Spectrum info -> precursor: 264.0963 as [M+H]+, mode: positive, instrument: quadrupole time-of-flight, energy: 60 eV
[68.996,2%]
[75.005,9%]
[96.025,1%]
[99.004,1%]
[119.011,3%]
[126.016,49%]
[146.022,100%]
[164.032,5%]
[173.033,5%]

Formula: C10H12F3N3O2
Precursor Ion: C10H13F3N3O2+
Fragments: 173.033 C7H4F3N2+; 146.022 C6H3F3N+; 126.016 C6H2F2N+
Smiles: C(NC(=O)c1ccc(C(F)(F)F)cn1)C(N)CO
